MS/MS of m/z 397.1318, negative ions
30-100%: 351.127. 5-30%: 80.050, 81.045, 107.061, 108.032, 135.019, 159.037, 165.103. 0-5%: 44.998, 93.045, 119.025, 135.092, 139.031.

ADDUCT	[M+HCOO]-
NEUTRAL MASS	352.1347
FORMULA	C16H18F2N4O3
GROUPS	amide; pyridine; pyrazole
SMILES	Cc1c(C(=O)Nc2ccc(OC(F)F)nc2)cnn1C1CCOCC1
INSTRUMENT	Orbitrap ID-X
COLLISION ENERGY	merged NCE 15/20/60
